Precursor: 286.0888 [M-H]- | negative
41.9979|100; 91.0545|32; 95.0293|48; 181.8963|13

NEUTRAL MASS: 287.0958
FORMULA: C16H14FNO3
DIAGNOSTIC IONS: 41.9979 = cyanate
RDBE: 10
SMILES: O=C(NC(Cc1ccccc1)C(=O)O)c1ccc(F)cc1
NAME: 2-[(4-fluorophenyl)formamido]-3-phenylpropanoic acid
INSTRUMENT: Orbitrap ID-X
COLLISION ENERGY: NCE 60
